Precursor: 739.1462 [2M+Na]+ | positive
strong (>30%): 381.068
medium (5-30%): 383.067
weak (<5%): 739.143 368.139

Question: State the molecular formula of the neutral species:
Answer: C21H14N2O2S
Question: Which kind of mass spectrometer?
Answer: Bruker timsTOF Pro 2
Question: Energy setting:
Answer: 20 eV
Question: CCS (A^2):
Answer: 267.5
